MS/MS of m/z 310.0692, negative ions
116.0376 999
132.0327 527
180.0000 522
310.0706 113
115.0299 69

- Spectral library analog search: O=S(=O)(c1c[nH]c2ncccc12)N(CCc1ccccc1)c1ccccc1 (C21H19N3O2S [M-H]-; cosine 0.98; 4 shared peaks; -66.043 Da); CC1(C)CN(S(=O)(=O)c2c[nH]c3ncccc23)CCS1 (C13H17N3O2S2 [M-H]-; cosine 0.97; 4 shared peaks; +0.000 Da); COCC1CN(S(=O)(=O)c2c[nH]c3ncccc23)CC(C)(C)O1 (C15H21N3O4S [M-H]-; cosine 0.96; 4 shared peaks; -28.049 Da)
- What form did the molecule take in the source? [M-H]-
- Which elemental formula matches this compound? C13H17N3O2S2
- Fragment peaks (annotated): 180.0000 C7H4N2O2S-; 116.0376 C7H4N2-; 115.0299 C7H3N2-
- Best-matching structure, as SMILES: CC1SCCN(S(=O)(=O)c2c[nH]c3ncccc23)C1C
- Instrument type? Bruker timsTOF Pro 2
- CE: 40 eV
- Collision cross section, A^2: 165.4
